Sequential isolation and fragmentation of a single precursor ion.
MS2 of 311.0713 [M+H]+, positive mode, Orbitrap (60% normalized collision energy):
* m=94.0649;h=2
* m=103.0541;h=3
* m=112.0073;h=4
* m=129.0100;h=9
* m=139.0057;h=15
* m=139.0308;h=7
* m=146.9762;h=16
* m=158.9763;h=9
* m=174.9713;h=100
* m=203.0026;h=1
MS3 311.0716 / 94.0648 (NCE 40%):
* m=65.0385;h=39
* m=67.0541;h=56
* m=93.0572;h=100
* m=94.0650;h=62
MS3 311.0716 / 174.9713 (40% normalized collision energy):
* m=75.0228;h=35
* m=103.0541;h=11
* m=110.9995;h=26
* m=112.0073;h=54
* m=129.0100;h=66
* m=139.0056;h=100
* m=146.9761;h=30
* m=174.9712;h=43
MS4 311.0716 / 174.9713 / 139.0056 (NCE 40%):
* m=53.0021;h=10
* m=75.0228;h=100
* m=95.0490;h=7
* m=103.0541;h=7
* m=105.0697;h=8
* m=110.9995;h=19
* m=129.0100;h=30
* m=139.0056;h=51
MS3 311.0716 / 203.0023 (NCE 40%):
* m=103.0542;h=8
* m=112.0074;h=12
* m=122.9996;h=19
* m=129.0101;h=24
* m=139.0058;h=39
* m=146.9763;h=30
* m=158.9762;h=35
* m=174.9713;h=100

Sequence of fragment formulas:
C15H17Cl2N2O+, minus C9H9Cl2NO gives C6H8N+
C15H17Cl2N2O+, minus C8H12N2 gives C7H5Cl2O+
C15H17Cl2N2O+, minus C6H8N2 gives C9H9Cl2O+
{"formula": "C15H16Cl2N2O", "name": "N-(3,5-dichloro-2-ethoxybenzyl)-N-(3-pyridinylmethyl)amine", "smiles": "CCOc1c(Cl)cc(Cl)cc1CNCc1cccnc1"}
